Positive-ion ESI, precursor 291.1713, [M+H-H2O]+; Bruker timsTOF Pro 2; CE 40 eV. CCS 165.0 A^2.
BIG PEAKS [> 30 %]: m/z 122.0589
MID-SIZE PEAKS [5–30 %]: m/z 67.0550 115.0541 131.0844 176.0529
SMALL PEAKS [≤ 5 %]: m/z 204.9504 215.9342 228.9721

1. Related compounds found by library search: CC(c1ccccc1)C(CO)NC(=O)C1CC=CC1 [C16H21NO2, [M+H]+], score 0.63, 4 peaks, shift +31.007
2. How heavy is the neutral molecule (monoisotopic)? 308.1736
3. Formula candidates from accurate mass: C9H21F5N6 (-0.6 ppm), C16H24N2O4 (+3.2 ppm), C16H25ClN4 (-7.1 ppm), C13H28N2O4S (-7.8 ppm); 23 CHNOPSFCl formulas within 10 ppm
4. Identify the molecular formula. C16H24N2O4
5. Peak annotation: 122.0589 C7H8NO+, 67.0550 C5H7+
6. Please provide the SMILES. C(NC(=O)c1ccc(C)n1C)(C(=O)O)C1CCCC(OC)C1
